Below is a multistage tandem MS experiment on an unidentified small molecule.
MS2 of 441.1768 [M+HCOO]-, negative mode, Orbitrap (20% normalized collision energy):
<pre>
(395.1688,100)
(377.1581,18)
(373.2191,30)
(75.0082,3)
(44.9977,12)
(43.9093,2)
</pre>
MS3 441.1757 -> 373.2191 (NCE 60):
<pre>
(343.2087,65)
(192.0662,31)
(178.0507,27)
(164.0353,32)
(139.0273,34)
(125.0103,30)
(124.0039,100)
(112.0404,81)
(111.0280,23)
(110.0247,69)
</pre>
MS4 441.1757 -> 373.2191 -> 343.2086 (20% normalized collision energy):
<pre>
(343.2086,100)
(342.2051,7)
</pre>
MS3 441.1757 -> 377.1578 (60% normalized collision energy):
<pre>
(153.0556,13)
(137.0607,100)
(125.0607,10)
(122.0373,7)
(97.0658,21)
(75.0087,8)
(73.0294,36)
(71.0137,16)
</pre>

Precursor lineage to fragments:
C21H29O10- -(CH4O3)-> C20H25O7-
- Molecular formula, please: C20H28O8
- Can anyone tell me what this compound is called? 14,15beta-dihydroxyklaineanone
- Write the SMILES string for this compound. CC1=CC(=O)C(O)C2(C)C1CC1OC(=O)C(O)C3(O)C(C)C(O)C(O)C2C13C
